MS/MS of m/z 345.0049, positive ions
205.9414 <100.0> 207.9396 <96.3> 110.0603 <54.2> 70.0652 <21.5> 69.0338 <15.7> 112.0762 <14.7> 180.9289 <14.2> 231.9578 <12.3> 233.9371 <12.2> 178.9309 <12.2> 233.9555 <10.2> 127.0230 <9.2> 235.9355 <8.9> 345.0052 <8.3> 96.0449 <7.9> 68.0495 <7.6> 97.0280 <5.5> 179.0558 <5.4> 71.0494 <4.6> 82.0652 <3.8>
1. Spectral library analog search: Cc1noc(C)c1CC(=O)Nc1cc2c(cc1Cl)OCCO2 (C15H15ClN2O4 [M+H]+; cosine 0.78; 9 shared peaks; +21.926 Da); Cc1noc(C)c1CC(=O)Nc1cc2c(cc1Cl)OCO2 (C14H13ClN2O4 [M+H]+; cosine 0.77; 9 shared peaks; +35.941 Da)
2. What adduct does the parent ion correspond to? [M+H]+
3. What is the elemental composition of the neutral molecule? C13H11BrF2N2O2
4. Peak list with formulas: 231.9578 C8H5BrF2N+, 205.9414 C6H3BrF2N+, 112.0762 C6H10NO+, 110.0603 C6H8NO+, 70.0652 C4H8N+
5. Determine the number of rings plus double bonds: 8
6. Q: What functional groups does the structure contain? amide; benzene ring; aryl fluoride; aryl bromide
7. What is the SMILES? Cc1noc(C)c1CC(=O)Nc1cc(Br)c(F)cc1F
8. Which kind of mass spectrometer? Bruker timsTOF Pro 2
9. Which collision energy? 40 eV
10. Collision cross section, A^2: 172.9
